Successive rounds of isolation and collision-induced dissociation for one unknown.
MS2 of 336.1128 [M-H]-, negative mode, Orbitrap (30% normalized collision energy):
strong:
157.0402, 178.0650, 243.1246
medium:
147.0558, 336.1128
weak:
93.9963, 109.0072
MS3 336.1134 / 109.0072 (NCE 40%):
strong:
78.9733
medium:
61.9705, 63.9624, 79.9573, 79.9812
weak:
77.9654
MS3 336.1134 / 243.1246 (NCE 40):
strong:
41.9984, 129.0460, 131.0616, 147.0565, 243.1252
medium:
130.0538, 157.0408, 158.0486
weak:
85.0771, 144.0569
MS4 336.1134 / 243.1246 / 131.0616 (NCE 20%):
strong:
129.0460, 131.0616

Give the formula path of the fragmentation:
C14H18N5O3S-, minus C13H13N3O gives CH5N2O2S-
C14H18N5O3S-, minus CH3NO2S gives C13H15N4O-, minus C5H8N2O gives C8H7N2-
Formula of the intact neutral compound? C14H19N5O3S
SMILES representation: CNS(=O)(=O)N1CCN(C(=O)Cc2c[nH]c3ncccc23)CC1
